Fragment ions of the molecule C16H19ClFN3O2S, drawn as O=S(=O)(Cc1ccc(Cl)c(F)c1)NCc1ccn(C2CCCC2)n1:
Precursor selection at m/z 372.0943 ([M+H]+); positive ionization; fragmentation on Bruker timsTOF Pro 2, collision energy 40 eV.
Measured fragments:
big peaks (30-100%): [81.0457 143.0064 149.1079]
small peaks (0-5%): [83.0615 107.0299 223.0438]
